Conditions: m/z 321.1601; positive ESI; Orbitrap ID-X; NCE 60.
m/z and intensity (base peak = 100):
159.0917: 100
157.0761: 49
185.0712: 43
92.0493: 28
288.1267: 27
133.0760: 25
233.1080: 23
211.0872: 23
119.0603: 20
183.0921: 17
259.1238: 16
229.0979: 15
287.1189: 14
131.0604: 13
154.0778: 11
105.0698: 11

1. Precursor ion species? [M+H]+
2. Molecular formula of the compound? C20H20N2O2
3. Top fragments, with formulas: 288.1267 C19H16N2O+, 233.1080 C16H13N2+, 211.0872 C13H11N2O+, 185.0712 C11H9N2O+, 159.0917 C10H11N2+, 157.0761 C10H9N2+, 133.0760 C8H9N2+, 92.0493 C6H6N+
4. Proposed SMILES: Cc1ccc(C2Nc3ccccc3NC3=C2C(=O)OC(C)C3)cc1
